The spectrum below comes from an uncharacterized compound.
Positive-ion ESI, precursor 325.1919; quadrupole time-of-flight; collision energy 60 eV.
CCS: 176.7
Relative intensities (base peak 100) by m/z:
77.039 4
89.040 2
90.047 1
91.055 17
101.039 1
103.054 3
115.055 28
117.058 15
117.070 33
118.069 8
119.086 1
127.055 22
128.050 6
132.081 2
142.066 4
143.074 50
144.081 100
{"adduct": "[M+H]+", "formula": "C20H24N2O2", "smiles": "Cc1ccc(OCC(O)CNCCc2c[nH]c3ccccc23)cc1"}
